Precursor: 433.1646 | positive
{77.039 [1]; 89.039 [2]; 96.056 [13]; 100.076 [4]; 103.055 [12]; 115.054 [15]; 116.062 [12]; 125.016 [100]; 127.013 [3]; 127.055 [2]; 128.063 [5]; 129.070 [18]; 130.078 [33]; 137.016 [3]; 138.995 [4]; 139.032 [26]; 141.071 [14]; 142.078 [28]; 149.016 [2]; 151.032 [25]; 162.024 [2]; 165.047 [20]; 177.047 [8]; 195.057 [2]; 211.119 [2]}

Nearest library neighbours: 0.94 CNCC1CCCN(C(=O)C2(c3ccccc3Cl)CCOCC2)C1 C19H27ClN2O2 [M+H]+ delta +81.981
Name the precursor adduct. [M+H]+
neutral_monoisotopic_mass: 432.1564
Anyone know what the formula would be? C21H25ClN4O4
Give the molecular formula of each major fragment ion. 151.032 C9H8Cl+; 142.078 C11H10+; 139.032 C8H8Cl+; 130.078 C10H10+; 125.016 C7H6Cl+
Best-matching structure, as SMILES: O=C(Cn1ccc(NC(=O)C2(c3ccccc3Cl)CCOCC2)n1)N1CCOCC1
Which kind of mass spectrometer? Bruker timsTOF Pro 2
CE: 60 eV
Collision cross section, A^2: 207.9
